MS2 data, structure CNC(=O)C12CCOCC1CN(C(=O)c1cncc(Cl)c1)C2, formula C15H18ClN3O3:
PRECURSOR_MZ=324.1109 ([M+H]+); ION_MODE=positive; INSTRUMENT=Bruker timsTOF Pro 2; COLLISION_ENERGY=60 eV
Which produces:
76.019 14
84.985 3
111.995 100
114.011 3
139.990 20
142.006 3
CCS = 178.2
